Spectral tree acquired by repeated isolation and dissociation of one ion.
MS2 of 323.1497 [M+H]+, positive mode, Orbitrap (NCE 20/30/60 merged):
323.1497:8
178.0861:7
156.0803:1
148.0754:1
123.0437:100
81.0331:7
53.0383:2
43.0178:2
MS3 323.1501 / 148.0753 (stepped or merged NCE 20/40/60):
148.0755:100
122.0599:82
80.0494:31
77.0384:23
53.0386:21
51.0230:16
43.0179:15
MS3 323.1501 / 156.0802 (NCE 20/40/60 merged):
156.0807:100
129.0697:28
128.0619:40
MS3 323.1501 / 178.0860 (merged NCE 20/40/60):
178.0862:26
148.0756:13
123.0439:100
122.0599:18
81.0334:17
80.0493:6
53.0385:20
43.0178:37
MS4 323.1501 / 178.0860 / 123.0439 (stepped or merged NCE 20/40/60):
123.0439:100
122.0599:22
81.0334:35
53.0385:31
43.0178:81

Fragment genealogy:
C18H19N4O2+, minus C9H9N3O gives C9H10NO+
C18H19N4O2+, minus C8H7N3 gives C10H12NO2+, minus C3H5N gives C7H7O2+
Best-fit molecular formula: C18H18N4O2
Top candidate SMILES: c1(-c2cn(C3CN(C(=O)c4cc(C)oc4C)C3)nn2)ccccc1
